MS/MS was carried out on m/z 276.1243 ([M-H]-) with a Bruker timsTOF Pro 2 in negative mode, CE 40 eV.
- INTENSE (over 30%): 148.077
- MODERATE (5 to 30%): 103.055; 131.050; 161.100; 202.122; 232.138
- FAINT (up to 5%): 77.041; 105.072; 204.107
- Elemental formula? C15H19NO4
- What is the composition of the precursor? C15H18NO4-
- Interpreted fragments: 232.138 C14H18NO2-, 103.055 C8H7-
- Molecular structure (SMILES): CC1(NC(=O)CCc2ccc(C(=O)O)cc2)CCOC1
- Any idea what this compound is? 4-{2-[(3-methyloxolan-3-yl)carbamoyl]ethyl}benzoic acid
